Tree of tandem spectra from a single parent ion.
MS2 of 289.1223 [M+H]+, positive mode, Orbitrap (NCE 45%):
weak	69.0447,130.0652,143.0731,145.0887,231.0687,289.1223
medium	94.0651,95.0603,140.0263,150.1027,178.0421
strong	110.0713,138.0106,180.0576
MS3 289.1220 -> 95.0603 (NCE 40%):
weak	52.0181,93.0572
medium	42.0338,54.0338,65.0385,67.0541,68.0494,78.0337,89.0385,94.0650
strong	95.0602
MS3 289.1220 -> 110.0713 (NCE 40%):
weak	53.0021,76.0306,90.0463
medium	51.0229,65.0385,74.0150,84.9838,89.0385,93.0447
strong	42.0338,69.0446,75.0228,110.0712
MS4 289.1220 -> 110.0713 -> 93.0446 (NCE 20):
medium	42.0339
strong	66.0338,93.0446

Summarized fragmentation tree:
C15H18ClN4+ -(C10H11ClN2)-> C5H7N2+
C15H18ClN4+ -(C10H10ClN)-> C5H8N3+ -(H3N)-> C5H5N2+
{"formula": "C15H17ClN4", "smiles": "Cc1nccc(NC2CCN(c3ccc(Cl)cc3)C2)n1"}
